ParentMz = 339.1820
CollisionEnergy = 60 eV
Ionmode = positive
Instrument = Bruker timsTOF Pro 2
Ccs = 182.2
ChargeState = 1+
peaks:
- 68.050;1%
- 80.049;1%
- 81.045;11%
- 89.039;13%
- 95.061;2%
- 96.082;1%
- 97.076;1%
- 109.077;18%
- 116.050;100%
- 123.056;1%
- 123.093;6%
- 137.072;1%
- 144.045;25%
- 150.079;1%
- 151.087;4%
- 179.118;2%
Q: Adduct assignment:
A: [M+H]+
Q: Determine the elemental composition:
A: C19H22N4O2
Q: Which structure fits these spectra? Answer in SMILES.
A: CCn1cc(C2OCCCC2NC(=O)c2cccc3cc[nH]c23)cn1
